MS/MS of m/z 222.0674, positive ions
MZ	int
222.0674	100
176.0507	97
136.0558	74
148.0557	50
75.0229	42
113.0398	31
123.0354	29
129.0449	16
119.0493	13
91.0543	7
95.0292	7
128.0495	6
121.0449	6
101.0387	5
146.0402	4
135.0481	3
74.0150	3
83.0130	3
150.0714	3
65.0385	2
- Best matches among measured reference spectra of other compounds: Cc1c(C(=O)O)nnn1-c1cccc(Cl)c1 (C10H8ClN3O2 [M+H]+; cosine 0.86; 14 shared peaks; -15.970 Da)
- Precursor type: [M+H]+
- Which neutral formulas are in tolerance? C10H8FN3O2 (+0.3 ppm), C5H11F4N3S (-3.9 ppm), C7H9F2N3O3 (-4.9 ppm); 7 CHNOPSFCl formulas within 5 ppm
- So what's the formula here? C10H8FN3O2
- MS2 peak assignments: 95.0292 C6H4F+; 75.0229 C6H3+
- Index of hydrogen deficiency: 8
- In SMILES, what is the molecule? c1cc(F)ccc1-n1nnc(C(=O)O)c1C
- Instrument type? Orbitrap ID-X, MSn scans merged into one pseudo-MS2
- Energy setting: stepped or merged NCE 15/20/40/60
